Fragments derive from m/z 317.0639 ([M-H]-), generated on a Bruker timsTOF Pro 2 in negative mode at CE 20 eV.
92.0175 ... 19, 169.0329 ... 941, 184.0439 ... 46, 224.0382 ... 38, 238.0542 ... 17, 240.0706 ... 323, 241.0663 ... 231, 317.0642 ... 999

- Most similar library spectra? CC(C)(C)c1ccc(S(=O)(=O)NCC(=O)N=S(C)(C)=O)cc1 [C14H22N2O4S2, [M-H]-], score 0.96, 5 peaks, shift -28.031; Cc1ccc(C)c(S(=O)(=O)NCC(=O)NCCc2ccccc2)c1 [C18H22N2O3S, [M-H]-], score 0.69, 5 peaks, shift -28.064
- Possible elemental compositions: C12H18N2O4S2 (+1.2 ppm), C14H20Cl2N2S (-3.9 ppm), C12H18F4OS2 (-7.4 ppm); 81 CHNOPSFCl formulas within 10 ppm
- Molecular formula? C12H18N2O4S2
- Which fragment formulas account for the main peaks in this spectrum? 224.0382 C10H10NO3S-, 184.0439 C8H10NO2S-, 169.0329 C8H9O2S-
- Identify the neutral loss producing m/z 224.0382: C2H7NOS
- Double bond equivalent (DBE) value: 5
- Proposed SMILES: CCc1ccccc1S(=O)(=O)NCC(=O)N=S(C)(C)=O
